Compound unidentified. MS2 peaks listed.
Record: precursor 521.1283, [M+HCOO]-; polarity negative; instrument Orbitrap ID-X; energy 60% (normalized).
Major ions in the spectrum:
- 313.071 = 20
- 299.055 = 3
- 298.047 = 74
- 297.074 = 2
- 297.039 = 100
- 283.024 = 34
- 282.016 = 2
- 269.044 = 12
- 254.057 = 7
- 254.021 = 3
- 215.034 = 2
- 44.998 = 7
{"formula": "C23H24O11", "class": "Phenylpropanoids and polyketides > Flavonoids", "groups": "phenol; alcohol; methoxy; glycoside; benzene ring", "name": "linaroside", "smiles": "COc1ccc(-c2cc(=O)c3c(O)c(OC)c(OC4OC(CO)C(O)C(O)C4O)cc3o2)cc1", "reported_from": "Linaria sessilis, Linaria kokanica, Lantana camara, among others"}
